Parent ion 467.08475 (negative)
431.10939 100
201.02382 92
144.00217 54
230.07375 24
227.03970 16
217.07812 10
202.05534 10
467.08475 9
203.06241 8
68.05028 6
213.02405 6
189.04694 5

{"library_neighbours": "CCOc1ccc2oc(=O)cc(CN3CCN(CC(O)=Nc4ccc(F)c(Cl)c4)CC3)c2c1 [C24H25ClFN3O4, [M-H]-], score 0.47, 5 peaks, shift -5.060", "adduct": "[M+Cl]-", "candidate_formulas": "C17H26ClN4O3PS (+0.4 ppm), C14H21N6O8P (-1.2 ppm), C21H19ClF2N4O2 (-2.6 ppm), C12H20F4N8OS2 (+3.7 ppm), C20H26ClFO5S (-4.6 ppm); 140 CHNOPSFCl formulas within 5 ppm", "formula": "C21H19ClF2N4O2", "fragments": "431.10939 C21H18ClF2N4O2-, 230.07375 C12H9FN3O-, 217.07812 C12H10FN2O-, 201.02382 C8H7ClFN2O-, 144.00217 C6H4ClFN-", "smiles": "O=C(CN1CCC2(CC1)N=C(c1cccc(F)c1)C(=O)N2)Nc1ccc(F)c(Cl)c1", "instrument": "Orbitrap ID-X", "collision_energy": "merged NCE 15/20/60"}
